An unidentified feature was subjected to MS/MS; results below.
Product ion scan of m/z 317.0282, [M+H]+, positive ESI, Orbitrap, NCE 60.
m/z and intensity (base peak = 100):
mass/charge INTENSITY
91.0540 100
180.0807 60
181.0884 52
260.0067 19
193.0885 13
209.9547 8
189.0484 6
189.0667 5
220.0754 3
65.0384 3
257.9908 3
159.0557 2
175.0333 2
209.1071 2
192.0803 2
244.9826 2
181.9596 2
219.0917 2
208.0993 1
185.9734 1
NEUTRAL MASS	316.0211
PRECURSOR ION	C15H14BrN2O+
FRAGMENTS	260.0067 C13H11BrN+; 220.0754 C15H10NO+; 209.9547 C8H5BrNO+; 193.0885 C14H11N+; 181.0884 C13H11N+; 180.0807 C13H10N+; 91.0540 C7H7+
DIAGNOSTIC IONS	91.0540 = benzyl/tropylium
FORMULA	C15H13BrN2O
CLASS	Amino acids, peptides, and analogues
SMILES	O=C1CNC(c2ccccc2)c2cc(Br)ccc2N1
